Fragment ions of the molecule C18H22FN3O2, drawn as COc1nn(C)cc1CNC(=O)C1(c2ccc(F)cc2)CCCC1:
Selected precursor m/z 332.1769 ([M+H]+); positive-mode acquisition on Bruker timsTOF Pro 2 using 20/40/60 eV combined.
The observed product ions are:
strong (>30%): 113.0716 125.0714
medium (5-30%): 98.0478 109.0453 163.0928
weak (<5%): 97.0767 332.1784
